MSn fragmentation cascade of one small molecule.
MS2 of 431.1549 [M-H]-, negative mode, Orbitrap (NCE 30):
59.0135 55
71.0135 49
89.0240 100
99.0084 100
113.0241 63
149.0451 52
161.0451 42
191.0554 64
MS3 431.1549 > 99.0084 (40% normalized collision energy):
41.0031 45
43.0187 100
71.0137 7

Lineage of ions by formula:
C19H27O11- -(C15H24O8)-> C4H3O3-
FORMULA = C19H28O11
CLASS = Organooxygen compounds / Carbohydrates and carbohydrate conjugates
SMILES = OCC1OC(OCCc2ccc(O)cc2)C(OC2OCC(O)(CO)C2O)C(O)C1O
NAME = Darendoside A
